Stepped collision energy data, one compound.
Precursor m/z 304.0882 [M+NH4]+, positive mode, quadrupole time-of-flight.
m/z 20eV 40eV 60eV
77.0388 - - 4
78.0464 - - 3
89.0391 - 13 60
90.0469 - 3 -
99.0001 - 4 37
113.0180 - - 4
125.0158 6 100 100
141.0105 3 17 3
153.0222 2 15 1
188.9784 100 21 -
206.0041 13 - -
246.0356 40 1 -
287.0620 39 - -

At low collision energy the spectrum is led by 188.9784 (C7H6ClO2S+); at high energy, 125.0158 (C7H6Cl+) takes over.
{"formula": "C12H15ClN2O2S", "smiles": "CCC(CC#N)NS(=O)(=O)c1ccc(C)cc1Cl"}
